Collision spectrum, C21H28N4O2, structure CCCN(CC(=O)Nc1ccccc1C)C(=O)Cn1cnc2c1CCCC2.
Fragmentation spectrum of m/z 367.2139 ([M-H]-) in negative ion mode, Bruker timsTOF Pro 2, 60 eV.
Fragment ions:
93.0458/0.04 [C5H5N2-] 96.0093/0.04 106.0668/1.00 [C7H8N-] 116.0502/0.05 [C8H6N-] 121.0769/0.11 [C7H9N2-] 129.0585/0.02 [C9H7N-] 161.0732/0.02 [C9H9N2O-] 187.1231/0.04 [C12H15N2-] 205.1357/0.19 [C12H17N2O-] 230.0924/0.02 [C12H12N3O2-] 232.1096/0.04 [C12H14N3O2-] 260.1417/0.02 [C14H18N3O2-]
CCS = 196.3
